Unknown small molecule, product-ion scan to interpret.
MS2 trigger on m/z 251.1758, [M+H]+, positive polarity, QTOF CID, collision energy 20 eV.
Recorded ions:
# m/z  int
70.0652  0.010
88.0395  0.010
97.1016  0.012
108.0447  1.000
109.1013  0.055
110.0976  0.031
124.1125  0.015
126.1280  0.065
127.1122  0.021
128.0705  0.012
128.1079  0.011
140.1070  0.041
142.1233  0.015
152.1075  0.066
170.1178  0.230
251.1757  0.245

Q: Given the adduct [M+H]+, what is the neutral mass? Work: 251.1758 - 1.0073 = 250.1685 Da.
Candidates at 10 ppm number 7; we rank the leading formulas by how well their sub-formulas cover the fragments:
C14H22N2O2 +1.6 ppm, 97%
C9H23ClN6 +5.0 ppm, 68%
C11H23FN2O3 -3.0 ppm, 8%
C7H19FN8O +7.7 ppm, 6%
C12H27O3P -5.0 ppm, 2%
Under C14H22N2O2, m/z 170.1178 reads as C9H16NO2+; under C9H23ClN6 it has no valid formula.
Fragments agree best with C14H22N2O2, which has 5 rings plus double bonds and a +1.6 ppm error.
Observed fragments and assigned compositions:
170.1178 C9H16NO2+, loss of C5H7N
152.1075 C9H14NO+, loss of C5H9NO
140.1070 C8H14NO+, loss of C6H9NO
126.1280 C8H16N+, loss of C6H7NO2
110.0976 C7H12N+, loss of C7H11NO2
109.1013 C8H13+, loss of C6H10N2O2
108.0447 C6H6NO+, loss of C8H17NO
Substructures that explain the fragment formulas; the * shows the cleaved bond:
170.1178 *C(=O)N1CCC(C(C)CO)CC1
152.1075 *CC(C)C1CCN(C(*)=O)CC1
140.1070 *N1CCC(C(C)CO)CC1
126.1280 *CC(C)C1CCN(*)CC1
Formula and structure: C14H22N2O2; CC(CO)C1CCN(C(=O)c2cccn2C)CC1
